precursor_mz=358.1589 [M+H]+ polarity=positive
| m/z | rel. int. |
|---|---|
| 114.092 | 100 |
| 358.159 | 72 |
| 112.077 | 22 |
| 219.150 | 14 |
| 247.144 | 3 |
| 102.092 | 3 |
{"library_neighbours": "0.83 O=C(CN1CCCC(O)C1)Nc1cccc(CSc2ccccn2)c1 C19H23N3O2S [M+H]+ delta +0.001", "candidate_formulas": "C17H17F2N7 (+0.8 ppm), C19H23N3O2S (+1.5 ppm), C11H27N5O4S2 (+3.3 ppm), C11H19F4N7O2 (-5.6 ppm), C16H24F5NS (-9.3 ppm); 68 CHNOPSFCl formulas within 10 ppm", "formula": "C19H23N3O2S", "precursor_ion": "C19H24N3O2S+", "fragments": "219.150 C13H19N2O+; 114.092 C6H12NO+; 112.077 C6H10NO+", "groups": "amide; tertiary amine; thioether; benzene ring; pyridine; morpholine", "smiles": "CC1COCCN1CC(=O)Nc1cccc(CSc2ccccn2)c1", "name": "2-(3-methylmorpholin-4-yl)-N-{3-[(pyridin-2-ylsulfanyl)methyl]phenyl}acetamide", "instrument": "Bruker timsTOF Pro 2", "collision_energy": "stepped 20/40/60 eV", "ccs": "185.1"}
